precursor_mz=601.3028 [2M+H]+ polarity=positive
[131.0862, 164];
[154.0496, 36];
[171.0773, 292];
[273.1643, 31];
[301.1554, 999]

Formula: C17H20N2O3
Fragments: 301.1554 C17H21N2O3+; 171.0773 C7H11N2O3+; 131.0862 C10H11+
Smiles: O=C(CCN1C(=O)CCC1=O)NC1(c2ccccc2)CCC1
Instrument: Bruker timsTOF Pro 2
Collision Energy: 20 eV
Ccs: 231.5
